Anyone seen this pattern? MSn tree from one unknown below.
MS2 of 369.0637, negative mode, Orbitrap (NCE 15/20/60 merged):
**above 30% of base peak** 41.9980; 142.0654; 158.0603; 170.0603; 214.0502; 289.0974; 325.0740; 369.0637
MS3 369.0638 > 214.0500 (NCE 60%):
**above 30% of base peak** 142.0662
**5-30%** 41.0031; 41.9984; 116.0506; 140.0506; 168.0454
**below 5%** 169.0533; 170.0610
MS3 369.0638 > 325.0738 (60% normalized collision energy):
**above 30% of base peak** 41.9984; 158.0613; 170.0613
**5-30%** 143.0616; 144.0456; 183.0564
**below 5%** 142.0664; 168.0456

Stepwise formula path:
C19H14ClN2O4- -(C7H6ClNO)-> C12H8NO3-
C19H14ClN2O4- -(CO2)-> C18H14ClN2O2-
Question: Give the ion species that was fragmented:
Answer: [M-H]-
Question: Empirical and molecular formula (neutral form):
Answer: C19H15ClN2O4
Question: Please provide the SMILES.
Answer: O=C(NC(Cc1cc(=O)[nH]c2ccccc12)C(=O)O)c1ccccc1Cl
